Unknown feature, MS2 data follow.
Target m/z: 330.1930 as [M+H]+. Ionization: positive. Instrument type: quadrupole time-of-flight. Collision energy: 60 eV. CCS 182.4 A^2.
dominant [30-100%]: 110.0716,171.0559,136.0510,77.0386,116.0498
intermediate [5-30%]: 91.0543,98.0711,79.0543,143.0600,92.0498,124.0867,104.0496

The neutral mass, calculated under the [M+H]+ assumption, is 330.1930 - 1.0073 = 329.1857 Da.
Even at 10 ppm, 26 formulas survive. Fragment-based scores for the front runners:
C17H23N5O2 +1.7 ppm, 100%
C12H24ClN9 +4.3 ppm, 88%
C14H27N5O2S -8.6 ppm, 74%
C15H22F3N5 +9.1 ppm, 79%
Chosen: C17H23N5O2. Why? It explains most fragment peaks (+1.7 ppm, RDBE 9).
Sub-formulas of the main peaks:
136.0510 C6H6N3O+, loss of C11H18N2O
116.0498 C8H6N+, loss of C9H18N4O2
110.0716 C5H8N3+, loss of C12H16N2O2
91.0543 C7H7+, loss of C10H17N5O2
77.0386 C6H5+, loss of C11H19N5O2
Our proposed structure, C#CCCC1(CCC(=O)Nc2cc(C3CCCOC3)nn2C)N=N1, matches the formula C17H23N5O2.
Stereochemistry: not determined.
